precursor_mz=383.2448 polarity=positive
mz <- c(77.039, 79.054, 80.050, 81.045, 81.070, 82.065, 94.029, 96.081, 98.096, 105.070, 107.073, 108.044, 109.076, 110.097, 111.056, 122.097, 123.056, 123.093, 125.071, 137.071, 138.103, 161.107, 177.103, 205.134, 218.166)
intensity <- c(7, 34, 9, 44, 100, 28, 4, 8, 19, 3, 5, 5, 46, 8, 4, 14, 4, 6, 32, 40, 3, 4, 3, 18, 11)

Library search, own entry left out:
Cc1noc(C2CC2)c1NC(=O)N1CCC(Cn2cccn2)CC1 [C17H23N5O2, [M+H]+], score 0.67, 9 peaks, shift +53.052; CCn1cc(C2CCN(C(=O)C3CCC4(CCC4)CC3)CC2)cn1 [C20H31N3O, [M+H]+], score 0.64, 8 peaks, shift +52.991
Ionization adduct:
[M+H]+
Candidate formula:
C22H30N4O2
Report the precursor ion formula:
C22H31N4O2+
Which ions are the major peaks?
137.071 C7H9N2O+; 125.071 C6H9N2O+; 109.076 C6H9N2+; 98.096 C6H12N+; 82.065 C5H8N+; 81.070 C6H9+; 81.045 C4H5N2+; 79.054 C6H7+
Functional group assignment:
amide; secondary amine; nitrile; benzene ring; piperidine
Compound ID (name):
3-cyano-N-({1-[(3,4-dimethylphenyl)carbamoyl]cyclopentyl}methyl)piperidine-3-carboxamide
Annotated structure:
Cc1ccc(NC(=O)C2(CNC(=O)C3(C#N)CCCNC3)CCCC2)cc1C
Instrument:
Bruker timsTOF Pro 2
Collision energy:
60 eV
CCS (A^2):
190.1
